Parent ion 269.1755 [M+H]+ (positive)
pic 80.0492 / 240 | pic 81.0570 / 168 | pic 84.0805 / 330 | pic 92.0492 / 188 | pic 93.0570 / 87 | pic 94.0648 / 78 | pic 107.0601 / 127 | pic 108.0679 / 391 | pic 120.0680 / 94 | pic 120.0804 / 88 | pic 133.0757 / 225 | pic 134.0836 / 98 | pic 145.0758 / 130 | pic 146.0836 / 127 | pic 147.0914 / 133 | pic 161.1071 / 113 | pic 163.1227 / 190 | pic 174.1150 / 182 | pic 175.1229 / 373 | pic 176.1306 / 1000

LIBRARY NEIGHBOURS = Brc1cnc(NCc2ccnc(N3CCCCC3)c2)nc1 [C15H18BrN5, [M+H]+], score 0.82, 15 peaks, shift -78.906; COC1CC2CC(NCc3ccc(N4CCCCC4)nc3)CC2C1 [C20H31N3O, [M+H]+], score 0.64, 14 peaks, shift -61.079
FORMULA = C16H20N4
PRECURSOR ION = C16H21N4+
SMILES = c1ccc(NCc2ccnc(N3CCCCC3)c2)nc1
INSTRUMENT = Orbitrap ID-X
COLLISION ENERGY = 60% (normalized)
